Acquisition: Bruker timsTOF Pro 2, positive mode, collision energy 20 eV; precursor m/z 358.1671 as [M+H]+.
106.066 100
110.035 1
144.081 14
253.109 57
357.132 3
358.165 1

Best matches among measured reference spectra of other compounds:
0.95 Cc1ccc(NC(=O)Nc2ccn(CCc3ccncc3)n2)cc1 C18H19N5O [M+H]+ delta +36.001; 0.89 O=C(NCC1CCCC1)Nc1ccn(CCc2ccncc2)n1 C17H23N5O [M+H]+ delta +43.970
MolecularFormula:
C21H19N5O
Which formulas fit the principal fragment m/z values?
253.109 C14H13N4O+, 144.081 C10H10N+, 106.066 C7H8N+
Double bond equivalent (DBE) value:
15
What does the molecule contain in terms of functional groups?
urea, benzene ring, pyridine, pyrazole
Give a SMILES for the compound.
O=C(Nc1ccn(CCc2ccncc2)n1)Nc1cccc2ccccc12
